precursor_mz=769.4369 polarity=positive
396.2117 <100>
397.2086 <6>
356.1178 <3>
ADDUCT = [2M+Na]+
FORMULA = C18H27N7O2
PRECURSOR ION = C36H54N14NaO4+
INSTRUMENT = Bruker timsTOF Pro 2
COLLISION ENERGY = 20 eV
CCS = 265.9
